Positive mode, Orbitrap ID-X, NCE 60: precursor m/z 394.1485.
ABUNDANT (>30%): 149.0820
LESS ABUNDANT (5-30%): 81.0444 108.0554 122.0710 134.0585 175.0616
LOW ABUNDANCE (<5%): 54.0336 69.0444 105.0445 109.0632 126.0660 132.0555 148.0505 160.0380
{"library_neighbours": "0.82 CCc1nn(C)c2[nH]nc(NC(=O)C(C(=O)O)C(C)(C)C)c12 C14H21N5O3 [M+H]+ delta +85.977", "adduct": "[M+H]+", "neutral_mass": "393.1413", "candidate_formulas": "C18H18F3N5O2 (-0.1 ppm), C15H22ClF6N3 (+1.5 ppm), C10H22F3N7O4S (+1.6 ppm), C14H30Cl2FN3O2S (-1.9 ppm); 60 CHNOPSFCl formulas within 5 ppm", "formula": "C18H18F3N5O2", "smiles": "Cc1cc2nccc(NC(=O)NCc3ccc(COCC(F)(F)F)cc3)n2n1"}
